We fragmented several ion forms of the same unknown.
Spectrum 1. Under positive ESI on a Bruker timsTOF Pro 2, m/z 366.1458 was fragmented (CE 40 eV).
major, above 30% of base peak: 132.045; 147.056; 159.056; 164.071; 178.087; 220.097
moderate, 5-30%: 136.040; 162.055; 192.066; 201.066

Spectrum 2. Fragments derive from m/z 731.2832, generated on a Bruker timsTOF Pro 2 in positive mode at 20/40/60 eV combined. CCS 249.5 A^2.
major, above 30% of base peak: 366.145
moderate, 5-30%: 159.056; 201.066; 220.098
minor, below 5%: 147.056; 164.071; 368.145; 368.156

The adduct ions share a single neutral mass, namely 365.1385 from 366.1458 as [M+H]+; 365.1380 from 731.2832 as [2M+H]+.
{"formula": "C20H19N3O4", "fragments": "from the [M+H]+ precursor, 220.097 C12H14NO3+, 164.071 C9H10NO2+, 159.056 C9H7N2O+, 147.056 C8H7N2O+, 132.045 C8H6NO+", "smiles": "C(Cn1ncc(=O)c2ccccc21)C(=O)Nc1ccc2c(c1)OCCCO2", "name": "N-(3,4-dihydro-2H-1,5-benzodioxepin-7-yl)-3-(4-oxo-1,4-dihydrocinnolin-1-yl)propanamide"}
